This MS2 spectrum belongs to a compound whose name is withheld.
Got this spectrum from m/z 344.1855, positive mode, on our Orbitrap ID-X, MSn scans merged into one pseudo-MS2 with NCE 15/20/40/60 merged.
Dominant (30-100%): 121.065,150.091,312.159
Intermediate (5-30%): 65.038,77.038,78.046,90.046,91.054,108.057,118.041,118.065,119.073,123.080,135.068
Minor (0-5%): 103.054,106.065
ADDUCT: [M+H]+
FORMULA: C20H25NO4
SMILES: COc1ccc(CCC(=O)NCC(OC)c2cccc(OC)c2)cc1
